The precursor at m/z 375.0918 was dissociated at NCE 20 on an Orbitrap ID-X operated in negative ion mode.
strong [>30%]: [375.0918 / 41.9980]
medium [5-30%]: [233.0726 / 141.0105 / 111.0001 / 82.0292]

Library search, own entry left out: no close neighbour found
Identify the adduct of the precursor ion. [M-H]-
Possible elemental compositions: C19H18ClFN2O3 (+0.2 ppm), C16H19ClF2N2O4 (-2.8 ppm), C10H25N4O5PS2 (-3.5 ppm), C11H15F2N8O3P (+4.8 ppm); 71 CHNOPSFCl formulas within 5 ppm
Determine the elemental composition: C19H18ClFN2O3
Structurally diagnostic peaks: 41.9980 = cyanate
SMILES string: COc1ccc(Cl)cc1C(=O)NCC1CC(=O)N(c2ccc(F)cc2)C1
